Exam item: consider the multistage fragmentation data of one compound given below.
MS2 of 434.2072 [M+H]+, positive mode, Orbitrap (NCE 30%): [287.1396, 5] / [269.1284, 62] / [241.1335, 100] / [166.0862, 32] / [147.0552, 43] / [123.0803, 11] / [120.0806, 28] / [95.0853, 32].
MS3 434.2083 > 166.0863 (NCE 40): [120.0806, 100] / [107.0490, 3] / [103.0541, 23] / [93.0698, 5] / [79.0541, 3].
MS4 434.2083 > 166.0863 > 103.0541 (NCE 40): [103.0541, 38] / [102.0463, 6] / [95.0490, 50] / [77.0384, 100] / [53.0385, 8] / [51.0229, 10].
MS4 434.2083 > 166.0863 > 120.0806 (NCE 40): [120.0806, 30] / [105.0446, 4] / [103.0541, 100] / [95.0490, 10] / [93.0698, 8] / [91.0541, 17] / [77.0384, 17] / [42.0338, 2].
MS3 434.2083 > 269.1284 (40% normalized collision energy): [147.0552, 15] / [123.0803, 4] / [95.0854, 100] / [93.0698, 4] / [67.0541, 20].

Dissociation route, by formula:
C25H28N3O4+ -(C16H16N2O2)-> C9H12NO2+ -(CH5NO2)-> C8H7+
C25H28N3O4+ -(C16H16N2O2)-> C9H12NO2+ -(CH2O2)-> C8H10N+
C25H28N3O4+ -(C9H11NO2)-> C16H17N2O2+
{"formula": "C25H27N3O4", "smiles": "O=C(NC(Cc1ccccc1)C(=O)O)C1CCC(Cn2cnc3ccccc3c2=O)CC1", "name": "N-()trans-4-)(4-oxoquinazolin-3(4H)-yl)methyl(cyclohexylcarbonyl)-L-phenylalanine"}
